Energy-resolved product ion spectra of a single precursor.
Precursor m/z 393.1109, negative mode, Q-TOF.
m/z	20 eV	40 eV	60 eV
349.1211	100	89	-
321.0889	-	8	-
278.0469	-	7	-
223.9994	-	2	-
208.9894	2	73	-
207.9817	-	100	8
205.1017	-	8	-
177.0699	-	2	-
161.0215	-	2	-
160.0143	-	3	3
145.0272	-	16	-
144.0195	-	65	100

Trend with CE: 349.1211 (C15H20F3N2O2S-) dominant early, 144.0195 (C7H3F3-) dominant late.
- Name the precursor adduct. [M-H]-
- Product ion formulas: 349.1211 C15H20F3N2O2S-, 208.9894 C7H4F3O2S-, 207.9817 C7H3F3O2S-, 145.0272 C7H4F3-, 144.0195 C7H3F3-
- So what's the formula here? C16H21F3N2O4S
- Predicted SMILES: CCN(C)CC1CCN(S(=O)(=O)c2ccc(C(=O)O)c(C(F)(F)F)c2)C1
